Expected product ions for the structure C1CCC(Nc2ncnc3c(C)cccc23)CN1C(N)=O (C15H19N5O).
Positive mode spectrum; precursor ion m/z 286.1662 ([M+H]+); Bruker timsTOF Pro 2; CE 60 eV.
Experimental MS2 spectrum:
116.0502 [60]
143.0612 [100] (C9H7N2+)
145.0768 [26] (C9H9N2+)
157.0640 [28]
160.0875 [37] (C9H10N3+)
172.0877 [48] (C10H10N3+)
184.0878 [36] (C11H10N3+)
198.1034 [32] (C12H12N3+)
Collision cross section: 163.3
